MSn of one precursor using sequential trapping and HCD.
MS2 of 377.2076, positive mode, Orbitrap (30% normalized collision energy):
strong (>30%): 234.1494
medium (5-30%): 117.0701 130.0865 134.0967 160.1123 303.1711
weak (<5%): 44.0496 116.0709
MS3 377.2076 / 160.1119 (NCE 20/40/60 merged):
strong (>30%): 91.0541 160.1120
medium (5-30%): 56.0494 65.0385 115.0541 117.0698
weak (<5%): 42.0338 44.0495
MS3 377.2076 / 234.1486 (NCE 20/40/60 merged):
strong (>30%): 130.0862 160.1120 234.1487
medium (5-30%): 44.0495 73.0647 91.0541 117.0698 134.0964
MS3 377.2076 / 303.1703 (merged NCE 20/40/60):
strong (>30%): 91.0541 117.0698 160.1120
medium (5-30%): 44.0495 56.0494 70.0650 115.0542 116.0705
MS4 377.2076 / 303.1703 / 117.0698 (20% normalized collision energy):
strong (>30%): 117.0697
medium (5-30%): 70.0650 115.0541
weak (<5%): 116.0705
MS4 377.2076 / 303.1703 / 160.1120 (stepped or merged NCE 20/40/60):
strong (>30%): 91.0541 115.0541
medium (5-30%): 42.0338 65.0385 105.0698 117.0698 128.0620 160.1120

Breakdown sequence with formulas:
C20H29N2O5+, minus C9H15NO5 gives C11H14N+
C20H29N2O5+, minus C6H9NO3 gives C14H20NO2+
C20H29N2O5+, minus C3H6O2 gives C17H23N2O3+, minus C8H14N2O3 gives C9H9+
C20H29N2O5+, minus C3H6O2 gives C17H23N2O3+, minus C6H9NO3 gives C11H14N+
1. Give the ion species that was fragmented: [M+H]+
2. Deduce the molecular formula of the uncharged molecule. C20H28N2O5
3. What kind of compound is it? Amino acids, peptides, and analogues
4. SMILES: CCOC(=O)C(CCc1ccccc1)NC(C)C(=O)N1CCCC1C(=O)O
5. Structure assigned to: enalapril
